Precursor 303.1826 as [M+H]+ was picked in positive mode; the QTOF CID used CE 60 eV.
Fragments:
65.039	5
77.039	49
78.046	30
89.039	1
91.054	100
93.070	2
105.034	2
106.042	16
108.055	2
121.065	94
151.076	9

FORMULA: C16H22N4O2
PRECURSOR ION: C16H23N4O2+
FRAGMENTS: 151.076 C9H11O2+, 121.065 C8H9O+, 106.042 C5H4N3+, 91.054 C7H7+, 78.046 C6H6+, 77.039 C6H5+
DIAGNOSTIC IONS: 121.065 = methoxybenzyl, 91.054 = benzyl/tropylium, 77.039 = phenyl
SMILES: n12c(nnc1CNCc1ccc(OC)cc1OC)CCCC2
